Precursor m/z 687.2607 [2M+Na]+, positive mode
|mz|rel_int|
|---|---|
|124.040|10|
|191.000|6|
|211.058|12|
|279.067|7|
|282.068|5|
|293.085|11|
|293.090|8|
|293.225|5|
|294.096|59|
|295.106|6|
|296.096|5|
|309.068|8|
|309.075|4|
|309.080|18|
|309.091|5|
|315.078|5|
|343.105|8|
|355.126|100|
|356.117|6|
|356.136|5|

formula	C15H19F3N2O3
precursor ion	C30H38F6N4NaO6+
fragments	295.106 C15H16N2NaO3+
smiles	C1CN(OC)CCN1C(=O)C(OC)c1ccccc1C(F)(F)F
instrument	Bruker timsTOF Pro 2
collision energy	60 eV
ccs	253.3
